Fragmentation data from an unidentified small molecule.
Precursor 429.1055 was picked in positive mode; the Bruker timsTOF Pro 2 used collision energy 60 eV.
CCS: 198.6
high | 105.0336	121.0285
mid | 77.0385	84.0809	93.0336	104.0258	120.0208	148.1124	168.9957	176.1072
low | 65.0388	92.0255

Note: [M+H]+ assumed; M = 429.1055 - 1.0073 = 428.0982 Da.
Formula: C20H20N4O3S2, +1.3 ppm, RDBE 13 (one of 286 candidates at 10 ppm).
So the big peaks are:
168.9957 C7H5O3S+, loss of C13H16N4S
105.0336 C7H5O+, loss of C13H16N4O2S2; benzoyl
84.0809 C5H10N+, loss of C15H11N3O3S2; tetrahydropyridinium (piperidine type)
77.0385 C6H5+, loss of C14H16N4O3S2; phenyl
65.0388 C5H5+, loss of C15H16N4O3S2
Identified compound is 3-(piperidine-1-sulfonyl)-N-[4-(pyridin-2-yl)-1,3-thiazol-2-yl]benzamide; C20H20N4O3S2; O=C(Nc1nc(-c2ccccn2)cs1)c1cccc(S(=O)(=O)N2CCCCC2)c1
